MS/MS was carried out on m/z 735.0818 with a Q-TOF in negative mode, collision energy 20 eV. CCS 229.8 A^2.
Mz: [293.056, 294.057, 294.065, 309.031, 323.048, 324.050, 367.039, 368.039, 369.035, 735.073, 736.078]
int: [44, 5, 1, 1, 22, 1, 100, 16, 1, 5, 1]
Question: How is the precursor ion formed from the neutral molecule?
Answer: [2M-H]-
Question: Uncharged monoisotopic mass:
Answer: 368.0442
Question: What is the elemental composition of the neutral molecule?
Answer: C16H11F3N2O3S
